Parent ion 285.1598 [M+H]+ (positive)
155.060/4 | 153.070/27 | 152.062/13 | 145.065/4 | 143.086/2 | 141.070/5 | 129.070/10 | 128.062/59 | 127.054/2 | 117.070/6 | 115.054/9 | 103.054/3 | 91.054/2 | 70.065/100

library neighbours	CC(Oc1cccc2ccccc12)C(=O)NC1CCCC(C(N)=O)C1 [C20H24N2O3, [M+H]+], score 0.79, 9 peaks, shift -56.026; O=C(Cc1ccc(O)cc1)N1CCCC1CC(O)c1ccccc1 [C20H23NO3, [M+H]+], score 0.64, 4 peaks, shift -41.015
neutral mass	284.1525
formula	C17H20N2O2
diagnostic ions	70.065 = pyrrolinium (proline/pyrrolidine immonium)
smiles	C#CCOC1Cc2ccccc2C1NC(=O)C1CCCN1
instrument	Orbitrap ID-X
collision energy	NCE 60%
